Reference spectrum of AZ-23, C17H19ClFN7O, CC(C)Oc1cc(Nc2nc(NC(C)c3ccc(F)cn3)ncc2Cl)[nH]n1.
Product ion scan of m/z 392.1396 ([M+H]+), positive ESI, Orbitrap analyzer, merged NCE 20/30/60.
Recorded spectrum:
124.056 (100, C7H7FN+), 150.103 (8), 182.023 (10, C6H5ClN5+), 205.145 (8), 206.148 (11), 227.045 (68, C7H8ClN6O+), 350.093 (23, C14H14ClFN7O+), 392.140 (21, C17H20ClFN7O+)
